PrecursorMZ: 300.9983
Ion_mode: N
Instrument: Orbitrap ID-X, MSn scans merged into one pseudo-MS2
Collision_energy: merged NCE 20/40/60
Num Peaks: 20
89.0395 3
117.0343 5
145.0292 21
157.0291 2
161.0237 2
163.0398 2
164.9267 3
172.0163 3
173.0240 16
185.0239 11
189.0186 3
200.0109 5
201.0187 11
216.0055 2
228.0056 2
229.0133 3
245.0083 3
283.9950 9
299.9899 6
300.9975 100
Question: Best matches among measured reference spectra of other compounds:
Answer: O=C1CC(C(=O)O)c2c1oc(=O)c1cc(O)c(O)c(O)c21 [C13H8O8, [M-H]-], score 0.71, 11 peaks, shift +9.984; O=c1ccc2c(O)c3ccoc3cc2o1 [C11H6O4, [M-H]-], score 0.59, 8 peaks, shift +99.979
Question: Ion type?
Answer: [M-H]-
Question: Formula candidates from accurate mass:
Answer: C14H6O8 (-2.3 ppm), C10H2F4N4O3 (-2.4 ppm), C8H15O6PS2 (+2.7 ppm), C10H17Cl2O2PS (-2.7 ppm), C5H11ClF3N2O5P (+3.2 ppm); 38 CHNOPSFCl formulas within 5 ppm
Question: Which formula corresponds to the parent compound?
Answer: C14H6O8
Question: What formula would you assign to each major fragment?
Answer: 283.9950 C14H4O7-
Question: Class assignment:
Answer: Phenylpropanoids and polyketides > Tannins > Hydrolyzable tannins
Question: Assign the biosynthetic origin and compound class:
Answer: Shikimates and Phenylpropanoids / Phenolic acids (C6-C1)
Question: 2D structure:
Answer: O=c1oc2c(O)c(O)cc3c(=O)oc4c(O)c(O)cc1c4c23
Question: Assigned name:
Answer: ellagic acid
Question: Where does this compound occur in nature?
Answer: Punica granatum, Rubus idaeus, among others
